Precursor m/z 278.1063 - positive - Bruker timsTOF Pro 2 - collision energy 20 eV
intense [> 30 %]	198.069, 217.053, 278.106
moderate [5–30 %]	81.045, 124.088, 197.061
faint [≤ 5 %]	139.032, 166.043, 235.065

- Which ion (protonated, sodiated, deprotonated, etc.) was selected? [M+H]+
- Elemental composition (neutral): C14H16ClN3O
- Compound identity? 2-(4-chlorophenyl)-4-[(1H-pyrazol-5-yl)methyl]morpholine
- Propose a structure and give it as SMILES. Clc1ccc(C2CN(Cc3ccn[nH]3)CCO2)cc1
